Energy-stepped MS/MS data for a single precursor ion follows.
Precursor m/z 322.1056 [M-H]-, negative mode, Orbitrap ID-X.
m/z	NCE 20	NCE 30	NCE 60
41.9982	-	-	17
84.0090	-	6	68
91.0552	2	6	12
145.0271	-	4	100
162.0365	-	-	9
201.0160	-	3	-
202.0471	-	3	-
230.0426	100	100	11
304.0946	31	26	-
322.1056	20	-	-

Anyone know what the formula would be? C17H16F3NO2. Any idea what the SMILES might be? O=C(NCC(O)Cc1ccccc1)c1cccc(C(F)(F)F)c1. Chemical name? N-(2-hydroxy-3-phenylpropyl)-3-(trifluoromethyl)benzamide.
